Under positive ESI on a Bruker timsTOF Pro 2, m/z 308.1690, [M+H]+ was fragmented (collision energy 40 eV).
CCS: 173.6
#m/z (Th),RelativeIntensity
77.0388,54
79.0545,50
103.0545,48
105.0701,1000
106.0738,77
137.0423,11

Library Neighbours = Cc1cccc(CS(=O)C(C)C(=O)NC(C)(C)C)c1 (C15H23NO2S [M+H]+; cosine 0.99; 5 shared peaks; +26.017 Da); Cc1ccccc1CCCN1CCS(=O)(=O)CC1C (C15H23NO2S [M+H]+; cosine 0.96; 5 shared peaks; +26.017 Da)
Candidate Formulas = C15H19F2N5 (+2.8 ppm), C17H25NO2S (+3.7 ppm), C9H21N7O5 (+4.3 ppm), C9H21F4N5O2 (-4.6 ppm); 16 CHNOPSFCl formulas within 10 ppm
Formula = C17H25NO2S
Diagnostic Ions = 77.0388 = phenyl
Groups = amide, benzene ring
Smiles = O=S(Cc1ccccc1C)C(C)C(=O)NC1CCCCC1
